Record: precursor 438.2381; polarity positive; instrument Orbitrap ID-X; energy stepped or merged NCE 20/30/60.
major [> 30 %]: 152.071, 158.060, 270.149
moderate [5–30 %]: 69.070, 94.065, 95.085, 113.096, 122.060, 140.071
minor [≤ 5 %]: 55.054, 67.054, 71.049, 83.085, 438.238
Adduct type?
[M+H]+
Empirical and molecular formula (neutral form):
C25H31N3O4
Molecular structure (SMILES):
COc1cc(C)[nH]c(=O)c1CNC(=O)c1c(C)n(C(C)C2CCOCC2)c2ccccc12
